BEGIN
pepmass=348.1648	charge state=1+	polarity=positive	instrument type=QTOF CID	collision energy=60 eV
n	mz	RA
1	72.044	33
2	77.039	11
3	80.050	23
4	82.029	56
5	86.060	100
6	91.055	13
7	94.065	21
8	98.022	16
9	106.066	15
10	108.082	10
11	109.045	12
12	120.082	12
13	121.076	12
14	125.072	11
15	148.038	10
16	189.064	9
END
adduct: [M+H]+
neutral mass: 347.1569
formula: C14H20F3N5O2
fragments: 86.060 C4H8NO+; 82.029 C4H4NO+; 72.044 C3H6NO+
groups: amide, trifluoromethyl
smiles: CN(C)C(=O)Cn1cc(C(=O)N2CCCCCC2C(F)(F)F)nn1
